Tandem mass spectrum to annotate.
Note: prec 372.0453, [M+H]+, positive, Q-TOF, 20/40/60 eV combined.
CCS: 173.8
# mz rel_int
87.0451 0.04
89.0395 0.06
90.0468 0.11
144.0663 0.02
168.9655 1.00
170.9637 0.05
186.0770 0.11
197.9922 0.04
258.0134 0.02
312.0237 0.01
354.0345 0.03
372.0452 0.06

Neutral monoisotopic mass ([M+H]+): 372.0453 - 1.0073 = 371.0380 Da
Allowing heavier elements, C15H18BrNO5 fits at +3.2 ppm (RDBE 7).
Fragment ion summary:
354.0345 C15H17BrNO4+, loss of water (H2O)
197.9922 C8H9BrN+, loss of C7H10O5
186.0770 C8H12NO4+, loss of C7H7BrO
168.9655 C7H6Br+, loss of C8H13NO5
90.0468 C7H6+, loss of C8H13BrNO5
89.0395 C7H5+, loss of C8H14BrNO5
87.0451 C4H7O2+, loss of C11H12BrNO3
Fragment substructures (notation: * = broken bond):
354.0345 *C(=O)CCN(Cc1cccc(Br)c1)C(=O)C1COCCO1
197.9922 *CN(*)Cc1cccc(Br)c1
186.0770 *C(=O)CCN(*)C(=O)C1COCCO1
168.9655 *Cc1cccc(Br)c1
The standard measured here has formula C15H18BrNO5 and structure O=C(O)CCN(Cc1cccc(Br)c1)C(=O)C1COCCO1.
No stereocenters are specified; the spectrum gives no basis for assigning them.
